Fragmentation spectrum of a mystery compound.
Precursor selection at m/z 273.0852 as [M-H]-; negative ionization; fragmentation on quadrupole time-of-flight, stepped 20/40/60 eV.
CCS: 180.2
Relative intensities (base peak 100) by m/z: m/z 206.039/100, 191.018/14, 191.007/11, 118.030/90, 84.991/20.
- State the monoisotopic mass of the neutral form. 274.0929
- Major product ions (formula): 84.991 CF3O-
- What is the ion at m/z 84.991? CF3O-
- Formula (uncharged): C12H13F3N2O2
- Calculate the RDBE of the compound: 6
- Identify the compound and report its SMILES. c12ccccc1CC(NC(=O)COC(F)(F)F)C2N
